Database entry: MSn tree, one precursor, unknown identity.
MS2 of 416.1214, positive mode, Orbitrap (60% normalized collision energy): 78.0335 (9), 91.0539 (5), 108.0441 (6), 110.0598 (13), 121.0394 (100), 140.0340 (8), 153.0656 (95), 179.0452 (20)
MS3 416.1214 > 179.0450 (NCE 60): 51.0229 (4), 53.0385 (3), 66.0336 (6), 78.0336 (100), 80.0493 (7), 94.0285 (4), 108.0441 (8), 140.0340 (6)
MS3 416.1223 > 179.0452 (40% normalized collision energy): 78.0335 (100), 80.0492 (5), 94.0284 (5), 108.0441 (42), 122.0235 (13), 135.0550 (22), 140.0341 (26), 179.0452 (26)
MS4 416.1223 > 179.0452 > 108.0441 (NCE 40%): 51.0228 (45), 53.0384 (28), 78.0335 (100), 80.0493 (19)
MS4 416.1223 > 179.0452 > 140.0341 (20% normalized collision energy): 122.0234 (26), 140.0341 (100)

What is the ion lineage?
C21H17F3N3O3+ -(C13H10F3N)-> C8H7N2O3+ -(C2HNO2)-> C6H6NO+
C21H17F3N3O3+ -(C13H10F3N)-> C8H7N2O3+ -(C2HN)-> C6H6NO3+
adduct	[M+H]+
formula	C21H16F3N3O3
smiles	COc1ccncc1C(=O)NC(=O)Nc1ccc(-c2ccccc2)c(C(F)(F)F)c1
name	S1P1 Agonist III
